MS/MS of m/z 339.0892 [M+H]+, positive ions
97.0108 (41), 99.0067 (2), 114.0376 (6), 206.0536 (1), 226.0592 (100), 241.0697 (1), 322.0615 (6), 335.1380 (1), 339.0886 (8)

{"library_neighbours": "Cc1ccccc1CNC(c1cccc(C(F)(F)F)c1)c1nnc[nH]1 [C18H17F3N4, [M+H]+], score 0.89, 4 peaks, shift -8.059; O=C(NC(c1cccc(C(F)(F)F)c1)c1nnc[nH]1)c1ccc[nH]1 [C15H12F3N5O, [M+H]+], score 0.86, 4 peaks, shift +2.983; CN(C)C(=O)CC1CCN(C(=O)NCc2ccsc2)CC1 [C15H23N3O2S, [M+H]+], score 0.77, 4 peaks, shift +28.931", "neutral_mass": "338.0813", "formula": "C15H13F3N4S", "name": "[(thiophen-3-yl)methyl][(4H-1,2,4-triazol-3-yl)[3-(trifluoromethyl)phenyl]methyl]amine", "smiles": "FC(F)(F)c1cccc(C(NCc2ccsc2)c2nnc[nH]2)c1", "instrument": "Bruker timsTOF Pro 2", "collision_energy": "20 eV", "ccs": "175.4"}
